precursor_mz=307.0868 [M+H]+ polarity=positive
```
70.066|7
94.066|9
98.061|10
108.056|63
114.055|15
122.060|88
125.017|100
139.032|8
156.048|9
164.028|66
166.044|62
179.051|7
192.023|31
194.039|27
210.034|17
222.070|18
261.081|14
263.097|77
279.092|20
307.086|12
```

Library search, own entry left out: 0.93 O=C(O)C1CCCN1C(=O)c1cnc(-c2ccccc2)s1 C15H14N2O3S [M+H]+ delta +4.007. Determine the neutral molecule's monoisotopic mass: 306.0787. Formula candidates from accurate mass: C21H10N2O (+0.7 ppm), C13H20ClO4P (+2.5 ppm), C11H19N2O4PS (-2.6 ppm), C13H14N4O3S (+2.8 ppm), C12H18O7S (+7.2 ppm); 66 CHNOPSFCl formulas within 10 ppm. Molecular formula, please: C13H14N4O3S. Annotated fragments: 279.092 C12H15N4O2S+, 263.097 C12H15N4OS+, 194.039 C8H8N3OS+, 192.023 C8H6N3OS+, 166.044 C7H8N3S+, 164.028 C7H6N3S+, 125.017 C5H5N2S+, 114.055 C5H8NO2+. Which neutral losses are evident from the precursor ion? CO (carbon monoxide) to 279.092; CO2 (carbon dioxide) to 263.097. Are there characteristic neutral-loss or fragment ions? 70.066 = pyrrolinium (proline/pyrrolidine immonium). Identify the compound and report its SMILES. Cn1cc(-c2ncc(C(=O)N3CCCC3C(=O)O)s2)cn1. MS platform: Bruker timsTOF Pro 2. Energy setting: 40 eV. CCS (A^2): 171.6.
